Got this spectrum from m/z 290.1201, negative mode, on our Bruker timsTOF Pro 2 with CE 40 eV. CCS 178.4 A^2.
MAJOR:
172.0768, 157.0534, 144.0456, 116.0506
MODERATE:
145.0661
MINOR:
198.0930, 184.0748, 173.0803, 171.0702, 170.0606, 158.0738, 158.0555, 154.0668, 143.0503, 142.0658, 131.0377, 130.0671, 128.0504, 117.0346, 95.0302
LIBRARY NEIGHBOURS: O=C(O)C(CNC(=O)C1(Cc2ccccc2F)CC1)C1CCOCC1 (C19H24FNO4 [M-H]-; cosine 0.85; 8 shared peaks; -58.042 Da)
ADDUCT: [M-H]-
CANDIDATE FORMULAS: C16H18FNO3 (+1.0 ppm), C13H23Cl2N3 (+1.6 ppm), C14H20F3NS (+1.8 ppm), C10H20F3NO5 (-6.8 ppm), C14H15F2N5 (-7.5 ppm); 22 CHNOPSFCl formulas within 10 ppm
FORMULA: C16H18FNO3
RDBE: 8
SMILES: O=C(O)C1CCN(C(=O)C2(Cc3ccccc3F)CC2)C1
NAME: 1-{1-[(2-fluorophenyl)methyl]cyclopropanecarbonyl}pyrrolidine-3-carboxylic acid
